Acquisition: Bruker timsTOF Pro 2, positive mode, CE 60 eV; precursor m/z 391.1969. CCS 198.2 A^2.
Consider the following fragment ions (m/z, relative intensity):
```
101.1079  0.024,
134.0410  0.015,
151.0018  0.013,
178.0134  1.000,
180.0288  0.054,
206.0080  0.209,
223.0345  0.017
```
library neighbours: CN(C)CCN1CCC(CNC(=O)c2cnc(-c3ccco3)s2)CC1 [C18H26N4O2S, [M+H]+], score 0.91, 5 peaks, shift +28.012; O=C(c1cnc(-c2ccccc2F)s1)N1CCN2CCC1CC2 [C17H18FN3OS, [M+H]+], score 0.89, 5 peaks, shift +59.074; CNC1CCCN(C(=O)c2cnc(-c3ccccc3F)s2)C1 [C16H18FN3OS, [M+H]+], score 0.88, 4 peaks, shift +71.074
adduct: [M+H]+
candidate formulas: C20H27FN4OS (+1.7 ppm), C22H25F3N2O (-5.8 ppm), C18H31ClN2O5 (-6.5 ppm); 89 CHNOPSFCl formulas within 10 ppm
formula: C20H27FN4OS
rdbe: 9
smiles: CC(C)C(CNC(=O)c1cnc(-c2ccccc2F)s1)N1CCN(C)CC1
